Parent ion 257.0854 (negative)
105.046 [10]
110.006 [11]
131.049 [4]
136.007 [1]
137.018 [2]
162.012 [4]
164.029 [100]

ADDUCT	[M-H]-
FORMULA	C13H14N4S
PRECURSOR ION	C13H13N4S-
SMILES	c1nc(NCCc2ccc[nH]2)c2cc(C)sc2n1
INSTRUMENT	Bruker timsTOF Pro 2
COLLISION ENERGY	40 eV
CCS	159.7
